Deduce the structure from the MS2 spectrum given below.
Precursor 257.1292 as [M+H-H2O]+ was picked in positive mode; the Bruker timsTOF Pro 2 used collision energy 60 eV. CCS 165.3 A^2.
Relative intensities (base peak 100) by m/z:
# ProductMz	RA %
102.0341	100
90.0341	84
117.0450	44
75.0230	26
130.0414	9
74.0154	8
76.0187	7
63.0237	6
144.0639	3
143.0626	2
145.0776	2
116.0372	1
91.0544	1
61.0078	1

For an [M+H-H2O]+ ion, the uncharged species has mass 257.1292 + 17.0033 = 274.1325 Da.
Neutral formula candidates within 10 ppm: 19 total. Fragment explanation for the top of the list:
C8H18N8OS +0.2 ppm, 95%
C15H18N2O3 +2.7 ppm, 98%
C9H19N6O2P +6.5 ppm, 99%
C8H15FN8O2 +8.3 ppm, 100%
Tie-break: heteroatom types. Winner C15H18N2O3 (+2.7 ppm, RDBE 8); runner-up C8H15FN8O2 needs more element kinds.
Main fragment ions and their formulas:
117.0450 C7H5N2+, loss of C8H12O2
102.0341 C7H4N+, loss of C8H13NO2
90.0341 C6H4N+, loss of C9H13NO2
75.0230 C6H3+, loss of C9H14N2O2
74.0154 C6H2+, loss of C9H15N2O2
Candidate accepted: CCC(CC)(CC(=O)Nc1cccc(C#N)c1)C(=O)O, C15H18N2O3.
